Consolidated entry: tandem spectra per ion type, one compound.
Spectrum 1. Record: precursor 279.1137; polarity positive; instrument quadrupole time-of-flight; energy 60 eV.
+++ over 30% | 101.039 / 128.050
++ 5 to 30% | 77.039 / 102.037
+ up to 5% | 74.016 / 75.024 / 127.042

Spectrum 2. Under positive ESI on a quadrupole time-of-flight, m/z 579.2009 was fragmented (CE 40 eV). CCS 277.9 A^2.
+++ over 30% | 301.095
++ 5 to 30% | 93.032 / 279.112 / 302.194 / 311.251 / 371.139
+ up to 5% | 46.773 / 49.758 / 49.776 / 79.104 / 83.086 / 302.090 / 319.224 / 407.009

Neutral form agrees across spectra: 278.1064 from 279.1137 as [M+H]+; 278.1058 from 579.2009 as [2M+Na]+.
Formula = C17H14N2O2
Fragments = from the [2M+Na]+ precursor, 301.095 C17H14N2NaO2+
Smiles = Cc1ccc(NC(=O)c2nccc3ccccc23)cc1O
